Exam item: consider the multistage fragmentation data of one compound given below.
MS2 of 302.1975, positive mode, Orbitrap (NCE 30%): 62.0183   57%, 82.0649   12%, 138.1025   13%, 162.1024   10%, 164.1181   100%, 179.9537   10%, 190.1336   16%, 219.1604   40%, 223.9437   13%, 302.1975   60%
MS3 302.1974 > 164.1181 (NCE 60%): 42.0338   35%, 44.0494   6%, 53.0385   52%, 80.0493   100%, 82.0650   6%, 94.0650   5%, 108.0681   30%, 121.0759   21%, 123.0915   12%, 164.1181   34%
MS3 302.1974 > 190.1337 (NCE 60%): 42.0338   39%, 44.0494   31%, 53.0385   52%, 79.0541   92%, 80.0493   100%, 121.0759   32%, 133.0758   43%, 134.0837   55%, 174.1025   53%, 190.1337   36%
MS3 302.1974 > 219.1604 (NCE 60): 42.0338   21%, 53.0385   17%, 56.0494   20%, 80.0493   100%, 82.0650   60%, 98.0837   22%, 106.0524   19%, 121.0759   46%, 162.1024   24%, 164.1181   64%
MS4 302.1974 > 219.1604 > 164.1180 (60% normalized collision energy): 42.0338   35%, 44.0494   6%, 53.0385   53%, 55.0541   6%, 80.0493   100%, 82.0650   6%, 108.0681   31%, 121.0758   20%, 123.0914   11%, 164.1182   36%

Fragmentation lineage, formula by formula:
C16H24N5O+ -(C7H10N2O)-> C9H14N3+
C16H24N5O+ -(C5H8N2O)-> C11H16N3+
C16H24N5O+ -(C4H5NO)-> C12H19N4+ -(C3H5N)-> C9H14N3+
In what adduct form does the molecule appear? [M+H]+. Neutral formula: C16H23N5O. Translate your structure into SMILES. Cc1nc(C)c(C)c(N2CCN(Cc3cc(C)on3)CC2)n1.
